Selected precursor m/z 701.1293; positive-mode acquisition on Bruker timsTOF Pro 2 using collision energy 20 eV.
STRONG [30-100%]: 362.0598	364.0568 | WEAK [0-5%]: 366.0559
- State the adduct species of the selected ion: [2M+Na]+
- Based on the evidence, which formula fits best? C16H18ClNO3S
- rdbe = 8
